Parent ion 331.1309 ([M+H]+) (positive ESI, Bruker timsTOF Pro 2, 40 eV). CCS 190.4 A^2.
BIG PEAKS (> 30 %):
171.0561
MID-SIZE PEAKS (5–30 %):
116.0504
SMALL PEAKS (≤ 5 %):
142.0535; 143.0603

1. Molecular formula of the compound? C18H14N6O
2. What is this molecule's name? 1-phenyl-N-[3-(4H-1,2,4-triazol-3-yl)phenyl]-1H-pyrazole-3-carboxamide
3. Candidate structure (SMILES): O=C(Nc1cccc(-c2nnc[nH]2)c1)c1ccn(-c2ccccc2)n1
